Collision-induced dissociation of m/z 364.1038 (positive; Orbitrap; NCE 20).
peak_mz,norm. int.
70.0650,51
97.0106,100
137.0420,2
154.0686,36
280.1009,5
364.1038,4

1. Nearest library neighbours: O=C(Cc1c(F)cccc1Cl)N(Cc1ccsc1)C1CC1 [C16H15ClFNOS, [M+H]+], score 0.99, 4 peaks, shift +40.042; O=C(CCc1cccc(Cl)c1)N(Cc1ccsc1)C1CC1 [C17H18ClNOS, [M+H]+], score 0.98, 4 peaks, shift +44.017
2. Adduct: [M+H]+
3. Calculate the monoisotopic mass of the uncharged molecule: 363.0963
4. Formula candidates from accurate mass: C18H21NO3S2 (+0.7 ppm), C8H17ClF3N9S (-0.8 ppm), C12H19Cl2N7O2 (-3.3 ppm), C14H22Cl2F3NO2 (-4.0 ppm), C11H18FN7O2S2 (+4.9 ppm); 54 CHNOPSFCl formulas within 5 ppm
5. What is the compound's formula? C18H21NO3S2
6. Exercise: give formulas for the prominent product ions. 154.0686 C8H12NS+; 97.0106 C5H5S+; 70.0650 C4H8N+
7. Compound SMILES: CS(=O)(=O)c1ccc(CCC(=O)N(Cc2ccsc2)C2CC2)cc1
